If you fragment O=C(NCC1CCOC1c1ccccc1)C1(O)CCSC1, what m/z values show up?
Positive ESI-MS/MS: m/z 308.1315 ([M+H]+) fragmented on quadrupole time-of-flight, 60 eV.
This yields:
{"peaks": [[143.0870, 37], [141.0700, 28], [128.0627, 1000], [127.0545, 217], [117.0706, 49], [115.0547, 309], [103.0219, 113], [91.0545, 286], [87.0267, 39], [85.0110, 92]]}
